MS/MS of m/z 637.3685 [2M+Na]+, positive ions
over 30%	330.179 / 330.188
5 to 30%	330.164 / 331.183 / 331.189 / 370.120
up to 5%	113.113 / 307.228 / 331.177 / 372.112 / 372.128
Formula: C16H25N3O3
Precursor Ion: C32H50N6NaO6+
Fragments: 330.179 C16H25N3NaO3+
Instrument: Bruker timsTOF Pro 2
Collision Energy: 40 eV
Ccs: 258.6
